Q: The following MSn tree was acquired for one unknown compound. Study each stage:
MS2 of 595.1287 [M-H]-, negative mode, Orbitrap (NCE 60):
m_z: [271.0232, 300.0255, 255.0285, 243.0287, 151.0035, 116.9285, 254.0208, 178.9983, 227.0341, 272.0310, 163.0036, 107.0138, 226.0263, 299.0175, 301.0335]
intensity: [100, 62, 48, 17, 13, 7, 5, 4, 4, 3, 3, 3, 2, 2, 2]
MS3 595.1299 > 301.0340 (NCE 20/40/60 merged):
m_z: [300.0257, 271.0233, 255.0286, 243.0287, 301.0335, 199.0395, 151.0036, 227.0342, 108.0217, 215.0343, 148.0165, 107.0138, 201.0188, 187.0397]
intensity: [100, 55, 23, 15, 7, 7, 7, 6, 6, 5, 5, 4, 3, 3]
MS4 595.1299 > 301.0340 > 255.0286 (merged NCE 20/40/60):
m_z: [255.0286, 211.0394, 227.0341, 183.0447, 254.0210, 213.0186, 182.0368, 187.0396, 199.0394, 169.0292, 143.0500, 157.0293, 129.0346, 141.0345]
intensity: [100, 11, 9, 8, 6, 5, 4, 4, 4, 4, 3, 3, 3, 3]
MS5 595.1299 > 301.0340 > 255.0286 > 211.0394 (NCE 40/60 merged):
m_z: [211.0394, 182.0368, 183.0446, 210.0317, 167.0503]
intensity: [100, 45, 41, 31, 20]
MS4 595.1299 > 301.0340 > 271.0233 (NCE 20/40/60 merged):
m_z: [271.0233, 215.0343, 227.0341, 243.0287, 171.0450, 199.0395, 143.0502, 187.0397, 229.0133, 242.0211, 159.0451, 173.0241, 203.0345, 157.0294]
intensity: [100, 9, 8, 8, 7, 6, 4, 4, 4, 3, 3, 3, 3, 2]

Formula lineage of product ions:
C26H27O16- -(C11H18O9)-> C15H9O7- -(CH2O2)-> C14H7O5- -(CO2)-> C13H7O3-
C26H27O16- -(C11H18O9)-> C15H9O7- -(CH2O)-> C14H7O6-
Write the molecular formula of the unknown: C26H28O16. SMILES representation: O=c1c(OC2OC(CO)C(O)C(O)C2OC2OCC(O)(CO)C2O)c(-c2ccc(O)c(O)c2)oc2cc(O)cc(O)c12.
